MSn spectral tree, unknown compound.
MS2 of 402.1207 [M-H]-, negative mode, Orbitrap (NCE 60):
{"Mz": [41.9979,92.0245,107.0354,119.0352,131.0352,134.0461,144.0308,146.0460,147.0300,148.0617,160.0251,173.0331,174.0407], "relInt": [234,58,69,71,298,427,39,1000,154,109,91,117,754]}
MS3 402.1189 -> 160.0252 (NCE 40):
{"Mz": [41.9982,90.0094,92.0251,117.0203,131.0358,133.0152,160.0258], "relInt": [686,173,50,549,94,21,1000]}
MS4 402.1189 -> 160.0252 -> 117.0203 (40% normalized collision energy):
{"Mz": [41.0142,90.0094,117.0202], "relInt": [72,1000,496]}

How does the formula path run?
C21H16N5O4- -(C15H14O3)-> C6H2N5O- -(CHNO)-> C5HN4-
formula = C21H17N5O4
smiles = O=C(O)Cn1cnc2c(NC(=O)OC(c3ccccc3)c3ccccc3)ncnc21
